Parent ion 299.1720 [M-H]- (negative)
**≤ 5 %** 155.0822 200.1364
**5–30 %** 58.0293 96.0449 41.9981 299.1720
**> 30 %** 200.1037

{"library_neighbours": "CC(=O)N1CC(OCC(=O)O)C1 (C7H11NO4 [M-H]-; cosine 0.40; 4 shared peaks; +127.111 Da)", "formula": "C13H24N4O4", "groups": "amide, imide, alcohol, tertiary amine, urea, piperidine", "smiles": "C1CN(CC(=O)NC(=O)NCCCC)CC(O)(C(N)=O)C1", "instrument": "Orbitrap ID-X", "collision_energy": "merged NCE 15/20/60"}
